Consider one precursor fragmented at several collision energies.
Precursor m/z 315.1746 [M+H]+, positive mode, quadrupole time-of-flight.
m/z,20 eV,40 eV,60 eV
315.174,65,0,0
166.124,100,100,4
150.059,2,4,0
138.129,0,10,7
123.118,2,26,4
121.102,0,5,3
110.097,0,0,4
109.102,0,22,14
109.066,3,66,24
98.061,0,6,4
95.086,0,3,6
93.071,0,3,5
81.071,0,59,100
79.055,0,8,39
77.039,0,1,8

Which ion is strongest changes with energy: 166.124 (C10H16NO+) at the low end, 81.071 (C6H9+) at the high end.
{"fragments": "166.124 C10H16NO+, 123.118 C9H15+, 109.102 C8H13+, 109.066 C7H9O+, 81.071 C6H9+, 79.055 C6H7+", "formula": "C15H26N2O3S", "name": "N-[(1,1-dioxo-1lambda6-thiolan-2-yl)methyl]-3-methyl-octahydro-1H-indole-1-carboxamide", "smiles": "CC1CN(C(=O)NCC2CCCS2(=O)=O)C2CCCCC12"}
